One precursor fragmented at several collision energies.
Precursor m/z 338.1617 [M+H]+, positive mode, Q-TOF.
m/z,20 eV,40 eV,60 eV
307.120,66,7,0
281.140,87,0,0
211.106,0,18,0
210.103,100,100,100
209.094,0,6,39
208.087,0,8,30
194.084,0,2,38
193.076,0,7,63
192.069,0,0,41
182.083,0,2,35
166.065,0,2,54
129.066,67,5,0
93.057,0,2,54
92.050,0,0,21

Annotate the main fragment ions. 307.120 C17H15N4O2+, 281.140 C16H17N4O+, 210.103 C13H12N3+, 208.087 C13H10N3+, 194.084 C13H10N2+, 193.076 C13H9N2+, 192.069 C13H8N2+, 129.066 C5H9N2O2+. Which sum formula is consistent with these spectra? C18H19N5O2. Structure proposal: CNC(=O)NCCC(=O)Nc1ccc(-n2ncc3ccccc32)cc1. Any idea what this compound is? N-[4-(1H-indazol-1-yl)phenyl]-3-[(methylcarbamoyl)amino]propanamide.
